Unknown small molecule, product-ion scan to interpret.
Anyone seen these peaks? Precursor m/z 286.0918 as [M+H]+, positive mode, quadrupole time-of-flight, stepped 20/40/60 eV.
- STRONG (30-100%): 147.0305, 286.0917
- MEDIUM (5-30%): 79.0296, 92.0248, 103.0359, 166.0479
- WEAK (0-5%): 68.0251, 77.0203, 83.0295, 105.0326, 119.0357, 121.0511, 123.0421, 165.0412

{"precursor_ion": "C11H11F3N5O+", "formula": "C11H10F3N5O", "smiles": "n1c(C(=O)N2CCC(C(F)(F)F)C2)nc2ncccn12"}
